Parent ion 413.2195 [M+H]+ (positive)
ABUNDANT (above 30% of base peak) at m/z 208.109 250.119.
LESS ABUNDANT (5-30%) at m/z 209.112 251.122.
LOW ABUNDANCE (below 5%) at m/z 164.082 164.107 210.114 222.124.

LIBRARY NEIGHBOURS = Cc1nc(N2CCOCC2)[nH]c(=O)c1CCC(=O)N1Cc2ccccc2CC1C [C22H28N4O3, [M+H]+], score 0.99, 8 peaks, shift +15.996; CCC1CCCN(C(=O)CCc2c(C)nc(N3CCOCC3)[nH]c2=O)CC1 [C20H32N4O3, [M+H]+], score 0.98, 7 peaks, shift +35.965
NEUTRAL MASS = 412.2111
FORMULA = C22H28N4O4
SMILES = C(=O)(CCc1c(C)nc(N2CCOCC2)[nH]c1=O)N1CCCc2cc(OC)ccc21
INSTRUMENT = Bruker timsTOF Pro 2
COLLISION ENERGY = 40 eV
CCS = 210.0
